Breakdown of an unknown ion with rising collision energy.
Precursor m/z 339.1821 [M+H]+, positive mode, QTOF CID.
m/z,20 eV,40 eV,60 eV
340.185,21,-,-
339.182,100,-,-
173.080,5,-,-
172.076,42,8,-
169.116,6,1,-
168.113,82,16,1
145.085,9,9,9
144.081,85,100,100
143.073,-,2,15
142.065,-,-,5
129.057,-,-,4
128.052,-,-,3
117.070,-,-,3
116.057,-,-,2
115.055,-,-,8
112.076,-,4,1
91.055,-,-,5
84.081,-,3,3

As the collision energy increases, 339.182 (C19H23N4O2+) gives way to 144.081 (C10H10N+) as the dominant ion.
FORMULA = C19H22N4O2
SMILES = Cc1noc(C2CCN(C(=O)Cc3c[nH]c4cccc(C)c34)CC2)n1
